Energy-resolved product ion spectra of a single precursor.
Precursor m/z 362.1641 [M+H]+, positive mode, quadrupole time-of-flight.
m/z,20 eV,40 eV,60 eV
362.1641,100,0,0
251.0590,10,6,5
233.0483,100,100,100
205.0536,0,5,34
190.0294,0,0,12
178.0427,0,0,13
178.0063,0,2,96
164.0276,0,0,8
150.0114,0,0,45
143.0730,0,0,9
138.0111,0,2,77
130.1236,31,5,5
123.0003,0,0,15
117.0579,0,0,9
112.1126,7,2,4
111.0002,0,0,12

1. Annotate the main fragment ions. 233.0483 C12H10ClN2O+; 205.0536 C11H10ClN2+; 130.1236 C7H16NO+; 111.0002 C6H4Cl+
2. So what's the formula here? C19H24ClN3O2
3. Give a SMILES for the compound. CCc1[nH]c(-c2ccc(Cl)cc2)nc1C(=O)N1CCC(CO)CC1C
